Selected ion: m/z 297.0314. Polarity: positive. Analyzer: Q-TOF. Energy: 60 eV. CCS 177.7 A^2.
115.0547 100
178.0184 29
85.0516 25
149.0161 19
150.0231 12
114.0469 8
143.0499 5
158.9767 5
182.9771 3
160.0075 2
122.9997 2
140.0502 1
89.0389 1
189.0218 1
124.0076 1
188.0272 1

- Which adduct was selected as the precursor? [M+H]+
- What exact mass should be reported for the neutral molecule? 296.0232
- Which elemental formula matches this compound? C12H10Cl2N4O
- formula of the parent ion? C12H11Cl2N4O+
- Candidate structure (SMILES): O=C(Nc1nnc[nH]1)C1CC1c1ccc(Cl)c(Cl)c1
